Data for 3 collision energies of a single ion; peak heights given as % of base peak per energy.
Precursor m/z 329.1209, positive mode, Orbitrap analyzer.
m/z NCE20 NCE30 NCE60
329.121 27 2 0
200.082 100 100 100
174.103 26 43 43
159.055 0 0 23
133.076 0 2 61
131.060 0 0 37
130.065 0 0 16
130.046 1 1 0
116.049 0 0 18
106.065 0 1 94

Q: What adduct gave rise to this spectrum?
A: [M+H]+
Q: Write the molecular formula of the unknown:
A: C17H14F2N4O
Q: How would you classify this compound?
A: Azoles / Pyrazoles
Q: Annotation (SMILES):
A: Cc1cc(NC(=O)Nc2ccc(F)c(F)c2)n(-c2ccccc2)n1
